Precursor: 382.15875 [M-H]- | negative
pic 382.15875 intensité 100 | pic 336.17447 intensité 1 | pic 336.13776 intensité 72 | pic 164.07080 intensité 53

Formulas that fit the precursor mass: C18H23F2N3O4 (+0.9 ppm), C21H25N3O2S (-1.9 ppm), C13H27ClFN7OS (-2.6 ppm); 42 CHNOPSFCl formulas within 5 ppm
Molecular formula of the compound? C21H25N3O2S
Assign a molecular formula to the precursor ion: C21H24N3O2S-
Structure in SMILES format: CCOC(=O)c1ccc(NC(=S)N2CCN(Cc3ccccc3)CC2)cc1
Title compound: 4-[(4-Benzyl-piperazine-1-carbothioyl)-amino]-benzoic acid ethyl ester
Instrument: Orbitrap ID-X
Collision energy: NCE 20%
